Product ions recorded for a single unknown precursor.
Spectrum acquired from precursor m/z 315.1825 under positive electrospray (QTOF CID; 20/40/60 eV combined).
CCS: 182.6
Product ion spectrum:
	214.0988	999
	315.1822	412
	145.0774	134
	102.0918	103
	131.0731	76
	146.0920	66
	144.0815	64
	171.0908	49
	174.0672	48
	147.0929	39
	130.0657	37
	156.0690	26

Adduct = [M+H]+
Formula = C17H22N4O2
Name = 3-methyl-N-[5-methyl-1-(4-methylphenyl)-1H-pyrazol-3-yl]morpholine-4-carboxamide
Smiles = Cc1ccc(-n2nc(NC(=O)N3CCOCC3C)cc2C)cc1
